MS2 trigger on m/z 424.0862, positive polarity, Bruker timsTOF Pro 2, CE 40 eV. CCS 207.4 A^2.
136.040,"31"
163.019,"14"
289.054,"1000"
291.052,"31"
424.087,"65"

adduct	[M+H]+
neutral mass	423.0786
formula	C22H15ClFN3O3
fragments	289.054 C15H11ClFN2O+; 136.040 C7H6NO2+
groups	amide, benzene ring, pyridine, aryl fluoride, aryl chloride
smiles	Cc1ccc(C(=O)Nc2ccc(Oc3ccnc4cc(Cl)ccc34)c(F)c2)c(=O)[nH]1
